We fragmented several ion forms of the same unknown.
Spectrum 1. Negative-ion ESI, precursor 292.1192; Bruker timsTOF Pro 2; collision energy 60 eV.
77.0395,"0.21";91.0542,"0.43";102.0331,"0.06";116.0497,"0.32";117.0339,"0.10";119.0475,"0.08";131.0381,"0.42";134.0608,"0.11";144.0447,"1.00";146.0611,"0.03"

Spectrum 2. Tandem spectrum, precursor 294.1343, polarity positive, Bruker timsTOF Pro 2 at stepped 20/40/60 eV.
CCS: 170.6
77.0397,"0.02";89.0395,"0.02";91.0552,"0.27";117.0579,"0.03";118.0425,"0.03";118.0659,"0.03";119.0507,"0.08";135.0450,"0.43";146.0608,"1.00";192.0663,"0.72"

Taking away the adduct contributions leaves 293.1265 from 292.1192 as [M-H]-, 293.1270 from 294.1343 as [M+H]+.
1. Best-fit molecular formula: C15H19NO5
2. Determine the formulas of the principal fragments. from the [M-H]- precursor, 144.0447 C9H6NO-, 131.0381 C8H5NO-, 116.0497 C8H6N-, 91.0542 C7H7-, 77.0395 C6H5-
3. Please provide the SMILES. O=C(O)CNC(=O)c1ccccc1COC1CCOCC1
